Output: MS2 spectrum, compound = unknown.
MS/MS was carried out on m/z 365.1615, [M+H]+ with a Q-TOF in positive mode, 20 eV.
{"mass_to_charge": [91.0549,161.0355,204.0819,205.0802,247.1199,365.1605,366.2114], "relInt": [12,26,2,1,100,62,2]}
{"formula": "C20H20N4O3", "smiles": "Cc1noc2ncc(C(=O)N3CCN(C(=O)Cc4ccccc4)CC3)cc12"}
